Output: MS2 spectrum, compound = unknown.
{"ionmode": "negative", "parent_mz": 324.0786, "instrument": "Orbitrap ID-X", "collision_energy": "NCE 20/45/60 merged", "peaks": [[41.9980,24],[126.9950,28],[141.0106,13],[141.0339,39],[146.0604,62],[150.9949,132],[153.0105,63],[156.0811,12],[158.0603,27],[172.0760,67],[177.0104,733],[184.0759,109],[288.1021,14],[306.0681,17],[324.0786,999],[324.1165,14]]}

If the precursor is [M-H]-, then M = 324.0786 + 1.0073 = 325.0859 Da.
How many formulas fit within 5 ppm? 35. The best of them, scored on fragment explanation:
C18H16NO3P -2.8 ppm, 99%
C10H12FN9OS -3.3 ppm, 99%
C19H16ClNO2 -3.3 ppm, 100%
m/z 288.1021 fits C19H16ClNO2 (as C19H14NO2-) and rules out C18H16NO3P.
Fragment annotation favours C19H16ClNO2, with a -3.3 ppm error and RDBE of 12.
Product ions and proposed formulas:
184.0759 C12H10NO-, loss of C7H5ClO
177.0104 C10H6ClO-, loss of C9H9NO
172.0760 C11H10NO-, loss of C8H5ClO
153.0105 C8H6ClO-, loss of C11H9NO
150.9949 C8H4ClO-, loss of C11H11NO
146.0604 C9H8NO-, loss of C10H7ClO
141.0339 C10H5O-, loss of C9H10ClNO
Substructures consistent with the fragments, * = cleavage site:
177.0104 *C1=Cc2cc(Cl)ccc2OC=C1
172.0760 *C=C(*)C(=O)Nc1c(C)cccc1C
153.0105 *C=COc1ccc(Cl)cc1*
150.9949 *C=COc1ccc(Cl)cc1*
So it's Cc1cccc(C)c1NC(=O)C1=Cc2cc(Cl)ccc2OC=C1, which fits C19H16ClNO2.
